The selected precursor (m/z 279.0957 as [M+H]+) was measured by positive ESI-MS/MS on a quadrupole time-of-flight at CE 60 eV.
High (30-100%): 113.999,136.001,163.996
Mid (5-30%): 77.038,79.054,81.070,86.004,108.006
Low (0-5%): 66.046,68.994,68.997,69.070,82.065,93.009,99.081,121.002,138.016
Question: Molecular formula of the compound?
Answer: C11H13F3N2O3
Question: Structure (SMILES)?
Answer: O=C(NCC1(CCO)CC1)c1ncoc1C(F)(F)F
Question: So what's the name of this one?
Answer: N-{[1-(2-hydroxyethyl)cyclopropyl]methyl}-5-(trifluoromethyl)-1,3-oxazole-4-carboxamide
